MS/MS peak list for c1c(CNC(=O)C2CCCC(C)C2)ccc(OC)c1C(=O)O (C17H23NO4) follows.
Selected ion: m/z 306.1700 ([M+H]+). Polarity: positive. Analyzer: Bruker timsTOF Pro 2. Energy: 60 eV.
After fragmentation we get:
m/z:77.040 relInt:61 annotation:C6H5+,
m/z:97.102 relInt:2 annotation:C7H13+,
m/z:105.034 relInt:63 annotation:C7H5O+,
m/z:133.029 relInt:100 annotation:C8H5O2+,
m/z:165.056 relInt:10 annotation:C9H9O3+
